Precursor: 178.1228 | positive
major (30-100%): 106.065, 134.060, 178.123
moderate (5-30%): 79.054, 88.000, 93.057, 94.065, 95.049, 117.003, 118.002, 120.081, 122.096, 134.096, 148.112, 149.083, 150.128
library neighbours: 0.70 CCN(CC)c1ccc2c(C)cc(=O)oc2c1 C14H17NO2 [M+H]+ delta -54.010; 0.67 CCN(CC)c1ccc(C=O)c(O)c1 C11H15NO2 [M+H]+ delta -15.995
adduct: [M+H]+
candidate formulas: C11H15NO (+0.9 ppm)
formula: C11H15NO
fragments: 150.128 C10H16N+; 149.083 C9H11NO+; 148.112 C10H14N+; 134.096 C9H12N+; 134.060 C8H8NO+; 122.096 C8H12N+; 120.081 C8H10N+; 106.065 C7H8N+
neutral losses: CO (carbon monoxide) to 150.128; CH2O (formaldehyde) to 148.112
rdbe: 5
groups: aldehyde, aniline nitrogen, benzene ring
smiles: CCN(CC)c1ccc(C=O)cc1
name: 4-(Diethylamino)benzaldehyde
instrument: Orbitrap ID-X
collision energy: stepped or merged NCE 20/30/45/60
